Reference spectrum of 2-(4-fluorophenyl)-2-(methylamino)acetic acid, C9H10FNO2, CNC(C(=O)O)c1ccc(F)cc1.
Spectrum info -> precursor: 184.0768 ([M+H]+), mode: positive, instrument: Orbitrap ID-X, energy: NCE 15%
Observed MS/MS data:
153.0347[100]
184.0771[20]
125.0397[13]
138.0714[9]
